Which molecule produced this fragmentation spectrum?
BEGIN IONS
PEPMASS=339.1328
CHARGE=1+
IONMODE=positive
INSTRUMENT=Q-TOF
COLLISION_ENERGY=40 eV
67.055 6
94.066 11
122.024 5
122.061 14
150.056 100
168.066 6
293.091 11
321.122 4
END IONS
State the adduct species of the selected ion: [M+H]+. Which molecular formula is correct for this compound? C17H17F3N2O2. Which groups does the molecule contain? amide, benzene ring, trifluoromethyl. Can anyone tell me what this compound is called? 2-cyclobutyl-N-[4-(3,3,3-trifluoropropyl)phenyl]-1,3-oxazole-4-carboxamide. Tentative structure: n1c(C(=O)Nc2ccc(CCC(F)(F)F)cc2)coc1C1CCC1.
